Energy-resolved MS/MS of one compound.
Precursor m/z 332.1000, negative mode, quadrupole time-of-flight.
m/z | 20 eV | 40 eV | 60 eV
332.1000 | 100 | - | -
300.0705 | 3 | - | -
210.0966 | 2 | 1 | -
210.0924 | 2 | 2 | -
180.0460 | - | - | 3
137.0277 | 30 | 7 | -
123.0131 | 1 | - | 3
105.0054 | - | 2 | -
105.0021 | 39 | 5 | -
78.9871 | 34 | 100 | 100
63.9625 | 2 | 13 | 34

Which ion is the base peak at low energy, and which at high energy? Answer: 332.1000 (C14H22NO4S2-) and 78.9871 (CH3O2S-), respectively.
ADDUCT: [M-H]-
FORMULA: C14H23NO4S2
SMILES: COCCS(=O)(=O)CC(=O)NC(c1cccs1)C(C)(C)C
